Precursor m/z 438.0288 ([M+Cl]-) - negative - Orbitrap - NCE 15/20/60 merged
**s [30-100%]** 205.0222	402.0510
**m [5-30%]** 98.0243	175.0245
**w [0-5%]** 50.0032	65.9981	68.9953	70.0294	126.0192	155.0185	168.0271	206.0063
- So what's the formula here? C13H11F6N3O5
- What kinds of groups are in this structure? amide; alcohol; nitro; benzene ring; trifluoromethyl
- Compound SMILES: CC(O)(CNC(=O)C(F)(F)F)C(=O)Nc1ccc([N+](=O)[O-])c(C(F)(F)F)c1
- Proper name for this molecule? Topilutamide
